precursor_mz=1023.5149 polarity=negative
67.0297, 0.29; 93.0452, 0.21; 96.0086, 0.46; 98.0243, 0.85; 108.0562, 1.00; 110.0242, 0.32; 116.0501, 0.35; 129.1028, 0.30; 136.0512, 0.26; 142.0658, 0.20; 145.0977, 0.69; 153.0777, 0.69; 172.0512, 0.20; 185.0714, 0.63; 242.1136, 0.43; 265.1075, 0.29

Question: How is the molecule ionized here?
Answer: [M-H]-
Question: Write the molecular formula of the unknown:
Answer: C50H68N14O10
Question: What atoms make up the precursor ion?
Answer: C50H67N14O10-
Question: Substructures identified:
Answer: carboxylic acid; amide; lactam; guanidine; benzene ring; indole; imidazole
Question: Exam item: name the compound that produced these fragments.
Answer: Bremelanotide
Question: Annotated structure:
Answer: CCCCC(NC(C)=O)C(=O)NC1CC(=O)NCCCCC(C(=O)O)NC(=O)C(Cc2c[nH]c3ccccc23)NC(=O)C(CCCN=C(N)N)NC(=O)C(Cc2ccccc2)NC(=O)C(Cc2cnc[nH]2)NC1=O
Question: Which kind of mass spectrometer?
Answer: Orbitrap ID-X
Question: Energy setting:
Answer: NCE 60
